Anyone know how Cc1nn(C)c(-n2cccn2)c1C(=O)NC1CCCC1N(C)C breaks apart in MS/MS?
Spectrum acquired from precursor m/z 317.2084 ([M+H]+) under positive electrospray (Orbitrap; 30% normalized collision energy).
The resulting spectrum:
mz abundance ion
272.1505 100 C14H18N5O+
189.0771 74 C9H9N4O+
137.0709 13 C7H9N2O+
188.0931 12 C9H10N5+
317.2081 4 C16H25N6O+
112.1121 3 C7H14N+
67.0541 2 C5H7+
